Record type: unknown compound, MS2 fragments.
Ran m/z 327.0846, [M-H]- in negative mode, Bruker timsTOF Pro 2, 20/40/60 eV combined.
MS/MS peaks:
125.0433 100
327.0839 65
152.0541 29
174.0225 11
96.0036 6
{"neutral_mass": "328.0915", "precursor_ion": "C14H19N2O3S2-", "fragments": "174.0225 C6H8NO3S-; 152.0541 C8H10NS-; 96.0036 C5H4S-", "formula": "C14H20N2O3S2", "rdbe": "6", "groups": "amide; thiazole", "smiles": "C1CCC(c2ncsc2C(=O)NC2CCS(=O)(=O)CC2)C1"}
